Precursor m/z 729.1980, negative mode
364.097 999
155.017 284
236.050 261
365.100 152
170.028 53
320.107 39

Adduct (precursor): [2M-H]-. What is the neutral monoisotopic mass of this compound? 365.1045. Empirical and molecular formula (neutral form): C16H19N3O5S. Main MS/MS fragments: 364.097 C16H18N3O5S-; 320.107 C15H18N3O3S-; 236.050 C10H10N3O2S-; 170.028 C7H8NO2S-; 155.017 C7H7O2S-. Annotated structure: C1CC(n2ccc(NS(=O)(=O)c3ccc(C(=O)O)c(C)c3)n2)CCO1. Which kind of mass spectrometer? Bruker timsTOF Pro 2. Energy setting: 20/40/60 eV combined. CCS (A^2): 262.9.
